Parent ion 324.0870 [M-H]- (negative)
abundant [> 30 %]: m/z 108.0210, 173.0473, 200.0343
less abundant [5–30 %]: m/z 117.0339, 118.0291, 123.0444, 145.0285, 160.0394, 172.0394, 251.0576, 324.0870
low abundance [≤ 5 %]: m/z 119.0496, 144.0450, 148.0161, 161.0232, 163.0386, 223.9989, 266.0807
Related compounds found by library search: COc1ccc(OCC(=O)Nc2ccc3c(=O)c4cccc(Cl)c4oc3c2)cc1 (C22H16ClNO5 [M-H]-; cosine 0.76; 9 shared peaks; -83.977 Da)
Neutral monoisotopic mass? 325.0950
Possible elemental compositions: C12H16N5O4P (+0.9 ppm), C18H15NO5 (-2.3 ppm), C8H19ClF3N5OS (-2.5 ppm), C8H16ClF4N5O2 (+4.3 ppm), C11H21ClN3O4P (-4.7 ppm); 32 CHNOPSFCl formulas within 5 ppm
Give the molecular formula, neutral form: C18H15NO5
Assign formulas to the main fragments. 200.0343 C11H6NO3-, 172.0394 C10H6NO2-, 160.0394 C9H6NO2-, 145.0285 C9H5O2-, 123.0444 C7H7O2-, 118.0291 C7H4NO-, 117.0339 C8H5O-, 108.0210 C6H4O2-
What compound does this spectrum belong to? 2-(4-methoxyphenoxy)-N-(2-oxo-2H-chromen-4-yl)acetamide
Enter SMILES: COc1ccc(OCC(=O)Nc2cc(=O)oc3ccccc23)cc1
Which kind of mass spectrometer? Orbitrap ID-X
Collision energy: NCE 45
